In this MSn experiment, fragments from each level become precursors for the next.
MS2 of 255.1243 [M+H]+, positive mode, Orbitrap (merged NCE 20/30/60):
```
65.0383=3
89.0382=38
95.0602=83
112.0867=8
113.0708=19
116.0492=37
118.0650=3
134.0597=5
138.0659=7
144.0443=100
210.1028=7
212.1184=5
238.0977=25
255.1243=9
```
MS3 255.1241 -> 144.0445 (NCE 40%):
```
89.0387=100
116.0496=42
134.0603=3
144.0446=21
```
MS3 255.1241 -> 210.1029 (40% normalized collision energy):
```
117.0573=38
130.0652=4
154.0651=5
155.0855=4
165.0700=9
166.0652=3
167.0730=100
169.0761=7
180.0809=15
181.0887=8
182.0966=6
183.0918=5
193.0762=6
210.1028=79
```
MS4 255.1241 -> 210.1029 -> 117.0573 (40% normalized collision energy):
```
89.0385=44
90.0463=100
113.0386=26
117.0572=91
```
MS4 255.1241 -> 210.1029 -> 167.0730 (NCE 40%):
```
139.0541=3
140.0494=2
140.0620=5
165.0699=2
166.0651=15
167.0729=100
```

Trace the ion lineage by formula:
C14H15N4O+ -(C5H9N3)-> C9H6NO+
C14H15N4O+ -(CH3NO)-> C13H12N3+ -(C5H5N2)-> C8H7N+
C14H15N4O+ -(CH3NO)-> C13H12N3+ -(CH3N2)-> C12H9N+
Formula: C14H14N4O
Smiles: Cc1cc(CNC(=O)c2cc3ccccc3[nH]2)n[nH]1
